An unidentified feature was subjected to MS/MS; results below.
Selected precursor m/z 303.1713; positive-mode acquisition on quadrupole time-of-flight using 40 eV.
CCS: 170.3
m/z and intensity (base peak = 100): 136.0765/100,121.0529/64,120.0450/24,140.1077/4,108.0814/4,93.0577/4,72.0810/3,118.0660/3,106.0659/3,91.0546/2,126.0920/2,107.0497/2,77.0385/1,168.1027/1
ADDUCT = [M+H]+
PRECURSOR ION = C17H23N2O3+
FRAGMENTS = 136.0765 C8H10NO+, 121.0529 C7H7NO+, 120.0450 C7H6NO+
FORMULA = C17H22N2O3
RDBE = 8
SMILES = CN(C(=O)C1CCC(=O)N(c2ccccc2OC)C1)C1CC1
NAME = N-cyclopropyl-1-(2-methoxyphenyl)-N-methyl-6-oxopiperidine-3-carboxamide
